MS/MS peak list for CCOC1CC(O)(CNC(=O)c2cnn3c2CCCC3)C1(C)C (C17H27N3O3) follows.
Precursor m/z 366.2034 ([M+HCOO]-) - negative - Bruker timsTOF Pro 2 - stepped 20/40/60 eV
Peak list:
+++ (> 30 %): m/z 274.1563 [C15H20N3O2-] 320.1977 [C17H26N3O3-]
++ (5–30 %): m/z 205.0859
+ (≤ 5 %): m/z 119.0627 [C7H7N2-] 161.0349 [C8H5N2O2-] 176.0477 [C8H6N3O2-] 204.0748 205.0949
Collision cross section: 205.9
